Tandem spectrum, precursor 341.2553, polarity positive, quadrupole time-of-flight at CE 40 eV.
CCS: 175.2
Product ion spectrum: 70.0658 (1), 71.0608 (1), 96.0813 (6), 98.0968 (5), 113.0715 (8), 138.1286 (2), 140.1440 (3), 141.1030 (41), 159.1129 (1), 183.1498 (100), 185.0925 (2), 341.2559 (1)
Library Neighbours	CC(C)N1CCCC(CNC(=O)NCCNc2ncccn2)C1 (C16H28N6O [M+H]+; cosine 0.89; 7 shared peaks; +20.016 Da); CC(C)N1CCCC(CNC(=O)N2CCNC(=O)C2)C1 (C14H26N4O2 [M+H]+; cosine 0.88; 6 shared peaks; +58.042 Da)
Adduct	[M+H]+
Candidate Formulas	C14H33FN4O4 (-1.6 ppm), C17H32N4O3 (+1.7 ppm), C12H33ClN8O (+4.2 ppm), C13H28N10O (+9.6 ppm); 13 CHNOPSFCl formulas within 10 ppm
Formula	C17H32N4O3
Fragments	183.1498 C10H19N2O+, 141.1030 C7H13N2O+, 113.0715 C5H9N2O+, 98.0968 C6H12N+, 96.0813 C6H10N+
Smiles	CCOC(=O)N1CCN(C(=O)NCC2CCCN(C(C)C)C2)CC1
